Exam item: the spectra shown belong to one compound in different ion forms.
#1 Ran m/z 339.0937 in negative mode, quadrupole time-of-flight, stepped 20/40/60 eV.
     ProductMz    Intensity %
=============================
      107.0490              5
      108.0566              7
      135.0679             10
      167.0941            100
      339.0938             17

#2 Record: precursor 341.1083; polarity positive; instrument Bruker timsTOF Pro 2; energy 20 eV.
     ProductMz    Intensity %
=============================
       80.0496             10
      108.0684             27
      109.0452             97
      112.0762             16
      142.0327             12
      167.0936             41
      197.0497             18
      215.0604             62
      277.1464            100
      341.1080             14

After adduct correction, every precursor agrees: 340.1010 from 339.0937 as [M-H]-; 340.1010 from 341.1083 as [M+H]+.
FORMULA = C14H17FN4O3S
FRAGMENTS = from the [M+H]+ precursor, 109.0452 C7H6F+, 108.0684 C6H8N2+, 80.0496 C5H6N+
SMILES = COC1CN(S(=O)(=O)Cc2ccccc2F)CC1c1c[nH]nn1
